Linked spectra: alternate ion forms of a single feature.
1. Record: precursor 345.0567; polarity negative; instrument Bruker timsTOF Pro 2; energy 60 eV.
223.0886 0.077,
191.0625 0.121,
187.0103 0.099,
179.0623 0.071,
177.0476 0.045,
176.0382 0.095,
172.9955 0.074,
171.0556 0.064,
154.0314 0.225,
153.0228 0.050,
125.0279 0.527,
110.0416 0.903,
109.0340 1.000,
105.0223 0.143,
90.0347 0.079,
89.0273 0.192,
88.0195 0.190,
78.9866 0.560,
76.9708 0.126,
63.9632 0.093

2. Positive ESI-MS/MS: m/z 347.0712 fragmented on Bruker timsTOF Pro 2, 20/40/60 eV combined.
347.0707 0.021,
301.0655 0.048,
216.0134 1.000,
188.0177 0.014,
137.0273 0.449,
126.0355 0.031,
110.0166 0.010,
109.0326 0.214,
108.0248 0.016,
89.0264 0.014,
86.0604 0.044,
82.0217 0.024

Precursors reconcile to 346.0640 from 345.0567 as [M-H]-, 346.0639 from 347.0712 as [M+H]+.
Formula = C13H15FN2O6S
Fragments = from the [M-H]- precursor, 110.0416 C6H5FN-; 89.0273 C6H3N-; 88.0195 C6H2N-; 78.9866 CH3O2S-; 76.9708 CHO2S-
Smiles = CS(=O)(=O)Nc1cc(C(=O)N2CCOCC2C(=O)O)ccc1F
Name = 4-(4-fluoro-3-methanesulfonamidobenzoyl)morpholine-3-carboxylic acid
